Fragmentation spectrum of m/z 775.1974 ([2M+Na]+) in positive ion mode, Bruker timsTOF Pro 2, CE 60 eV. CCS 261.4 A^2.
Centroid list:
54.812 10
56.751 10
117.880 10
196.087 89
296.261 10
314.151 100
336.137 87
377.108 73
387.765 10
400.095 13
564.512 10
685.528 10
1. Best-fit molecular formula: C17H20N4O2S2
2. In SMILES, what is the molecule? CCCc1nc(CS(=O)(=O)c2nnc(C)n2Cc2ccccc2)cs1
